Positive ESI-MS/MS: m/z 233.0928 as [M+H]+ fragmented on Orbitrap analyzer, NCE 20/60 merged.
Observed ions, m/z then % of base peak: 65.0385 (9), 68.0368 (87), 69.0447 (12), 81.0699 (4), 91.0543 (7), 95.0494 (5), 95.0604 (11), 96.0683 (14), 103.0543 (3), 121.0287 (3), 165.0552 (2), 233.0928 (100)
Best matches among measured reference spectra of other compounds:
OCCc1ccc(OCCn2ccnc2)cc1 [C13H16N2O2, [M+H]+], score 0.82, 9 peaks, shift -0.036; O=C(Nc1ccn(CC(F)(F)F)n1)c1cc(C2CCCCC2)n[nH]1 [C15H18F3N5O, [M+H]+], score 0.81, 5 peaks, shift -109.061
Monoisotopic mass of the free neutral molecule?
232.0848
Which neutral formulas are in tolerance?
C9H13FN2O4 (-1.8 ppm), C12H12N2O3 (+3.2 ppm), C10H17O4P (-4.0 ppm), C11H17ClO3 (-4.7 ppm); 6 CHNOPSFCl formulas within 5 ppm
Neutral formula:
C12H12N2O3
Is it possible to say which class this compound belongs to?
Benzenoids > Benzene and substituted derivatives > Benzoic acids and derivatives
Tentative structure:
O=C(O)c1ccc(OCCn2ccnc2)cc1
What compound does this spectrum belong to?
Dazoxiben
